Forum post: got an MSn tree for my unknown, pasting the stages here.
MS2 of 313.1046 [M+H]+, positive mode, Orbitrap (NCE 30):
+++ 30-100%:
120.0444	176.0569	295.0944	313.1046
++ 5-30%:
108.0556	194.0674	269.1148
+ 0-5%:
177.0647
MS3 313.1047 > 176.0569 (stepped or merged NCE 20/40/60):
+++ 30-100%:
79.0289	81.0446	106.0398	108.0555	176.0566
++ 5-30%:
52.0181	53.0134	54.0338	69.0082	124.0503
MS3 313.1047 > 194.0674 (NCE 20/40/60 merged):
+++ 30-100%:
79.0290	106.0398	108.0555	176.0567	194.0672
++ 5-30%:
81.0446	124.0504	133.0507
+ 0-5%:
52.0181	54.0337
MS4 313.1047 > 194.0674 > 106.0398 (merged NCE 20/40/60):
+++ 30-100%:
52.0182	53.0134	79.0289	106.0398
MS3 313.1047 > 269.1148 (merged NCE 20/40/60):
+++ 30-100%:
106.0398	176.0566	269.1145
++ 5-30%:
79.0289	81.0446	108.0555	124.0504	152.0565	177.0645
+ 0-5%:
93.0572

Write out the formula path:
C14H13N6O3+ -(C7H7NO2)-> C7H6N5O+
C14H13N6O3+ -(CO2)-> C13H13N6O+
Provide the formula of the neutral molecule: C14H12N6O3. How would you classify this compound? Pteridines and derivatives. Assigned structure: c1cc(C(=O)O)ccc1NCc1cnc2[nH]c(N)nc(=O)c2n1.
